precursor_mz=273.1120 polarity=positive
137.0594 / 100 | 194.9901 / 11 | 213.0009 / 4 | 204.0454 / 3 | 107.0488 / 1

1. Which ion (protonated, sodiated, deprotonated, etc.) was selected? [M+H]+
2. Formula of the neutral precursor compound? C16H16O4
3. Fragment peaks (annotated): 137.0594 C8H9O2+
4. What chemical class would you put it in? Phenylpropanoids and polyketides > Linear 1,3-diarylpropanoids
5. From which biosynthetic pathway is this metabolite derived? Shikimates and Phenylpropanoids / Flavonoids / Chalcones
6. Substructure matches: ketone, phenol, methoxy, benzene ring
7. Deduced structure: COc1cc(O)ccc1CCC(=O)c1ccc(O)cc1
8. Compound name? Loureirin C
9. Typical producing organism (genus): Dracaena
10. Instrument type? Orbitrap ID-X
11. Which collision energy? 20% (normalized)
